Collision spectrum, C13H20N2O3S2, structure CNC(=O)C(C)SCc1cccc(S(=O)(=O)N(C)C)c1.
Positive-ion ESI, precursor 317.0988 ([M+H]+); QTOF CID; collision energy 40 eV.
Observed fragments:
**+++ (over 30%)** 91.055 [C7H7+], 155.017 [C7H7O2S+]
**++ (5 to 30%)** 198.059 [C9H12NO2S+]
**+ (up to 5%)** 115.055, 134.019, 149.043 [C9H9S+], 150.092
